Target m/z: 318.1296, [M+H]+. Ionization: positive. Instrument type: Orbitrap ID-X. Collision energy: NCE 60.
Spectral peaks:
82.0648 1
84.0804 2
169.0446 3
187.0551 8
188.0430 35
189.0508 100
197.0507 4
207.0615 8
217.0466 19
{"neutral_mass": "317.1227", "formula": "C18H17F2NO2", "fragments": "217.0466 C13H7F2O+, 189.0508 C12H7F2+, 188.0430 C12H6F2+, 169.0446 C12H6F+", "smiles": "O=C(c1cccc(-c2c(F)cccc2F)c1)N1CCCC(O)C1"}
